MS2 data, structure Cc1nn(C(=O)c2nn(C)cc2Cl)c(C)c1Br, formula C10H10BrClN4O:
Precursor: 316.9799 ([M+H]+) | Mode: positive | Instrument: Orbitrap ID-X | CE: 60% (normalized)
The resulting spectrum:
73.979	3
80.037	6	C4H4N2+
87.994	5
143.001	100	C5H4ClN2O+
